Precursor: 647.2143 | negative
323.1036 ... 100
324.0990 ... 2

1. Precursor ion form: [2M-H]-
2. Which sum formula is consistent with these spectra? C18H16N2O4
3. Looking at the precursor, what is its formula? C36H31N4O8-
4. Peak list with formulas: 323.1036 C18H15N2O4-
5. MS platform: Bruker timsTOF Pro 2
6. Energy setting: 20 eV
7. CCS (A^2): 243.3
